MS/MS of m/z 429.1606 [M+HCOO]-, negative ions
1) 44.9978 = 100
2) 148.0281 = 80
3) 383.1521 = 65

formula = C20H24N4O2S
smiles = Cc1csc(N2CCN(C(=O)c3ccc(C(=O)NC4CC4)cc3)CC2C)n1
instrument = Orbitrap ID-X
collision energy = NCE 15/20/60 merged
